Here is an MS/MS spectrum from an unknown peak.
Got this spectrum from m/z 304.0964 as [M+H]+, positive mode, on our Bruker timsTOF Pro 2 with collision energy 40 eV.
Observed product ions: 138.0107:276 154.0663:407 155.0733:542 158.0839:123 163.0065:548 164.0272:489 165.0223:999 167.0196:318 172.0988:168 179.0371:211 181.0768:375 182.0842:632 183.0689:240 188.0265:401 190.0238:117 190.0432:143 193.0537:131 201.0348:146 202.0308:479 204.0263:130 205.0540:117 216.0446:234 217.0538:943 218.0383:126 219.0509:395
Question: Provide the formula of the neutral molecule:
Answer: C14H14ClN5O
Question: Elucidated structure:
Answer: N#Cc1ccc(Cl)cc1N1CCC(O)(Cn2ccnn2)C1
